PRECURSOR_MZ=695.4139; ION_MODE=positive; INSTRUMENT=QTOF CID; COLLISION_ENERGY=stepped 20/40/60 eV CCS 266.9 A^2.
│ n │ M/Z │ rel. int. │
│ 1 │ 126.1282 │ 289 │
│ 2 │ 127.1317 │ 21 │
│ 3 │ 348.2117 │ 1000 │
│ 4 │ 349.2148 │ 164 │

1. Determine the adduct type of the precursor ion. [2M+H]+
2. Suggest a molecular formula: C19H29N3OS
3. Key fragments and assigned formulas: 348.2117 C19H30N3OS+; 126.1282 C8H16N+
4. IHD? 7
5. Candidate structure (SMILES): CC(C)N1CCC(Nc2cccc(C(=O)N3CCSCC3)c2)CC1
6. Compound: 1-(propan-2-yl)-N-[3-(thiomorpholine-4-carbonyl)phenyl]piperidin-4-amine
